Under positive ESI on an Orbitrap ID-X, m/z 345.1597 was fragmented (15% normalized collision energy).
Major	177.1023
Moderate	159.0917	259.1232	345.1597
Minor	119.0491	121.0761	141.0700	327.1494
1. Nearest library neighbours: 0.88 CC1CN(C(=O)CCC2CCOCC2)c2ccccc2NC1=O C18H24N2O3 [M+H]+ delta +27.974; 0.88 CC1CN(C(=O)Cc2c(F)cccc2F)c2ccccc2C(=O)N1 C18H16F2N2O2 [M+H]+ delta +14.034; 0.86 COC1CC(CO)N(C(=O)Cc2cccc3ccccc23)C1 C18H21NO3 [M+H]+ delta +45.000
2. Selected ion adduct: [M+H]+
3. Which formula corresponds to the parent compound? C22H20N2O2
4. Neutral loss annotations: H2O (water) to 327.1494
5. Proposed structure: CC1CN(C(=O)Cc2cccc3ccccc23)c2ccccc2NC1=O
